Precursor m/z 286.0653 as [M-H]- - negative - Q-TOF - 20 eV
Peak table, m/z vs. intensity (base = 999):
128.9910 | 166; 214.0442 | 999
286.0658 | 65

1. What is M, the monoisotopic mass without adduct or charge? 287.0724
2. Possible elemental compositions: C13H15ClFNO3 (+0.4 ppm), C6H12ClF2N7O2 (+5.8 ppm), C10H9N9S (+8.4 ppm), C11H14ClF4NO (+9.0 ppm); 41 CHNOPSFCl formulas within 10 ppm
3. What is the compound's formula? C13H15ClFNO3
4. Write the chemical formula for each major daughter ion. 214.0442 C10H10ClFNO-, 128.9910 C6H3ClF-
5. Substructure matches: carboxylic acid; amide; benzene ring; aryl fluoride; aryl chloride
6. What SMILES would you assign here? CC(C)N(CCC(=O)O)C(=O)c1ccc(Cl)c(F)c1
